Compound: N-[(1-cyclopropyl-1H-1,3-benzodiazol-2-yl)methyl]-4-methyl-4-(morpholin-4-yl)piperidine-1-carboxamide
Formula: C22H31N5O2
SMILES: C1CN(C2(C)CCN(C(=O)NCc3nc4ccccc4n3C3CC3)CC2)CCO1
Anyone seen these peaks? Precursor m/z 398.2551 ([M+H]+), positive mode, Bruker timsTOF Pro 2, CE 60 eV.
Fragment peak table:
88.0770	0.027 = C4H10NO+
98.0973	0.022 = C6H12N+
129.0457	0.023 = C8H5N2+
130.0634	0.057
131.0623	0.131 = C8H7N2+
143.0617	0.056 = C9H7N2+
156.0692	0.232 = C10H8N2+
169.0769	0.135 = C11H9N2+
171.0926	1.000 = C11H11N2+
214.0986	0.223 = C12H12N3O+
Ion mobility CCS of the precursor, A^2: 205.0
